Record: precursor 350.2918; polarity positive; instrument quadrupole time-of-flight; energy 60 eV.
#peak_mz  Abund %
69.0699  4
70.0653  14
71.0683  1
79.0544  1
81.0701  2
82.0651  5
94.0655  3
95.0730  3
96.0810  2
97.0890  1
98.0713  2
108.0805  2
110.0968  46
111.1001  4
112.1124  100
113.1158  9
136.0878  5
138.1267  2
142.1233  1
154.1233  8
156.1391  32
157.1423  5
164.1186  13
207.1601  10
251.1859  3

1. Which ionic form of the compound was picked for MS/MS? [M+H]+
2. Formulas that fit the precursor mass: C19H35N5O (+1.0 ppm), C16H36FN5O2 (-2.2 ppm), C18H40ClN3O (-4.2 ppm), C18H39NO5 (+4.9 ppm), C16H39N5OS (-8.6 ppm); 7 CHNOPSFCl formulas within 10 ppm
3. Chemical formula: C19H35N5O
4. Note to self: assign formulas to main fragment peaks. 164.1186 C9H14N3+; 156.1391 C9H18NO+; 112.1124 C7H14N+; 110.0968 C7H12N+; 70.0653 C4H8N+
5. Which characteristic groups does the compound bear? alcohol, tertiary amine, piperidine
6. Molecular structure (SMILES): Cc1nc(C)n(CC2CCCN(CC(O)CN3CCC(C)CC3)C2)n1
